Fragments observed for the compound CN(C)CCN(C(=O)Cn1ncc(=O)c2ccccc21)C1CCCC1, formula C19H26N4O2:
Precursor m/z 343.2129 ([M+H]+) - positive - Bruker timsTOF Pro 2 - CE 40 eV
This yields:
STRONG [> 30 %]	132.0448, 159.0558, 230.0933
MEDIUM [5–30 %]	99.0555, 120.0448, 129.1031, 131.0608, 187.0512, 197.1658, 203.0822
WEAK [≤ 5 %]	72.0445, 147.0562, 298.1570
